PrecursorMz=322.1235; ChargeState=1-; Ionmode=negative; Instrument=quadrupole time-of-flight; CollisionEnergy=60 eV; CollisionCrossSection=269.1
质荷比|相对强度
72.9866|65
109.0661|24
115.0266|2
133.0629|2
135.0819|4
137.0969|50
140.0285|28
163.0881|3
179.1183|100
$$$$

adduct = [M-H]-
candidate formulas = C15H21N3O3S (+1.3 ppm), C12H19F6NO2 (-3.8 ppm), C13H26NO4PS (-3.8 ppm), C11H21N3O8 (-6.5 ppm); 42 CHNOPSFCl formulas within 10 ppm
formula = C15H21N3O3S
smiles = O=C(O)CC1(CC(=O)Nc2nnc(C3CC3)s2)CCCCC1
name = 2-(1-{[(5-cyclopropyl-1,3,4-thiadiazol-2-yl)carbamoyl]methyl}cyclohexyl)acetic acid
